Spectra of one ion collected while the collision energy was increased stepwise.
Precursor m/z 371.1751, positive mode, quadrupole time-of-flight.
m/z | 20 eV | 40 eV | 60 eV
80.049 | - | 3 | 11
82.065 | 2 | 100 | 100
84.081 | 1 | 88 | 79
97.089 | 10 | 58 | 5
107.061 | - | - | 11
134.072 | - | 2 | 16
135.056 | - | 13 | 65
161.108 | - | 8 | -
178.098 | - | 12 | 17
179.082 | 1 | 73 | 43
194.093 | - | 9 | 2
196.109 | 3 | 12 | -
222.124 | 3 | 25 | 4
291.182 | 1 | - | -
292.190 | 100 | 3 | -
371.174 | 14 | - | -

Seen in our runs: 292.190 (C15H24N4O2+) tops the low-energy scan, 82.065 (C5H8N+) tops the high-energy scan.
ADDUCT	[M+H]+
FRAGMENTS	292.190 C15H24N4O2+, 222.124 C11H16N3O2+, 196.109 C9H14N3O2+, 179.082 C9H11N2O2+, 178.098 C9H12N3O+, 135.056 C7H7N2O+, 134.072 C7H8N3+, 107.061 C6H7N2+
FORMULA	C16H26N4O4S
SMILES	CC1Cc2c(C(=O)N3CCN(S(C)(=O)=O)CC3(C)C)n[nH]c2C(C)O1
